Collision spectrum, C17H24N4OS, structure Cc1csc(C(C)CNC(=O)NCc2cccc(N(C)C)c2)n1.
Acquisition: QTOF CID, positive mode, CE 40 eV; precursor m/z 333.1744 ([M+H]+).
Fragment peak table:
73.0110 29
91.0545 25 C7H7+
93.0702 24 C7H9+
112.0219 57 C5H6NS+
126.0374 27 C6H8NS+
127.0453 141 C6H9NS+
128.0530 376 C6H10NS+
134.0968 422 C9H12N+
136.0995 26 C8H12N2+
140.0530 999 C7H10NS+
151.1234 55 C9H15N2+
157.0798 67 C7H13N2S+
183.0589 795 C8H11N2OS+
Collision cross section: 179.5
